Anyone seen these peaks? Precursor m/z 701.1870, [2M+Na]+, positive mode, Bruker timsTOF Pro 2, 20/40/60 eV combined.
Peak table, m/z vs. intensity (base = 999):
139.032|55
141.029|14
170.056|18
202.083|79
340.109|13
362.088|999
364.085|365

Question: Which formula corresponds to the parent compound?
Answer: C15H18ClN3O4
Question: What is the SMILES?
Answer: COCc1nn(CC(=O)N(C)C(C)c2ccc(Cl)cc2)c(=O)o1
Question: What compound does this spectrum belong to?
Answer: N-[1-(4-chlorophenyl)ethyl]-2-[5-(methoxymethyl)-2-oxo-2,3-dihydro-1,3,4-oxadiazol-3-yl]-N-methylacetamide
